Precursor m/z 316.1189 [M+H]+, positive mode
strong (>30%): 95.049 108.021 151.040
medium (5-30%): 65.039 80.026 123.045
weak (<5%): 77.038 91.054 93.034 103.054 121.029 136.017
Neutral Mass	315.1107
Formula	C17H17NO5
Fragments	151.040 C8H7O3+; 123.045 C7H7O2+; 108.021 C6H4O2+; 95.049 C6H7O+; 93.034 C6H5O+; 80.026 C5H4O+; 77.038 C6H5+; 65.039 C5H5+
Diagnostic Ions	77.038 = phenyl
Smiles	COc1ccc(C(=O)NCC2COc3ccccc3O2)c(O)c1
Name	N-[(2,3-dihydro-1,4-benzodioxin-2-yl)methyl]-2-hydroxy-4-methoxybenzamide
Instrument	Bruker timsTOF Pro 2
Collision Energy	60 eV
Ccs	169.8
